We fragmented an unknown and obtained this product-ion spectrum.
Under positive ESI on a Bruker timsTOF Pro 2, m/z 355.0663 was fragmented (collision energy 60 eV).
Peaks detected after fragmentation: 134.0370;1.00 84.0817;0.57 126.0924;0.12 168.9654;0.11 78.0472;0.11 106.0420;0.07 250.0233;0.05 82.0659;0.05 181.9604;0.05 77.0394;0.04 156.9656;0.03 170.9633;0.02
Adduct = [M+H]+
Formula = C15H19BrN2O3
Name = 2-(3-bromophenyl)-2-(3-acetamidopiperidin-1-yl)acetic acid
Smiles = CC(=O)NC1CCCN(C(C(=O)O)c2cccc(Br)c2)C1
